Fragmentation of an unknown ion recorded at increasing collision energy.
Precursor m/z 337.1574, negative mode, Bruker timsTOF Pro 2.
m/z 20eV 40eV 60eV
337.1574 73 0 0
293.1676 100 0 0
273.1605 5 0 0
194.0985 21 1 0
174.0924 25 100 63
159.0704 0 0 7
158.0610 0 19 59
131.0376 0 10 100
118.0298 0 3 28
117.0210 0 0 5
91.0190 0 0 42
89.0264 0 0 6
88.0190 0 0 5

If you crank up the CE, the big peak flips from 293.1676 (C16H22FN2O2-) to 131.0376 (C8H5NO-).
ADDUCT	[M-H]-
FRAGMENTS	293.1676 C16H22FN2O2-, 194.0985 C11H13FNO-, 174.0924 C11H12NO-, 158.0610 C10H8NO-, 131.0376 C8H5NO-, 118.0298 C7H4NO-
FORMULA	C17H23FN2O4
SMILES	CC(C)CC(=O)Nc1ccc(C(=O)NC(C(=O)O)C(C)C)cc1F
